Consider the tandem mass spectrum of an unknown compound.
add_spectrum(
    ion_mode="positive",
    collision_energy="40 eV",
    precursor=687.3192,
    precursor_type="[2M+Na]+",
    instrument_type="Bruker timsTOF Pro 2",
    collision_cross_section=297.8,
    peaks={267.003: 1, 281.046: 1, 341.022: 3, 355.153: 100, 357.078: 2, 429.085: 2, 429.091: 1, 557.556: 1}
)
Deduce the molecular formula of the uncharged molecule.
C20H20N4O
Identify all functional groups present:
amide, benzene ring, pyrazole, pyrimidine
Proposed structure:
Cc1nn2cccnc2c1C(=O)NCC1CC12CCc1ccccc12
